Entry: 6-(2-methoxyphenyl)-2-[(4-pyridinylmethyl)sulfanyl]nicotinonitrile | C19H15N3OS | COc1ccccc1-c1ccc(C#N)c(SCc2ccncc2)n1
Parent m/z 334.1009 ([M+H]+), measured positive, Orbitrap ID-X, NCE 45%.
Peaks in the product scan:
318.0701 100
319.0779 41
334.1014 30
291.0829 8
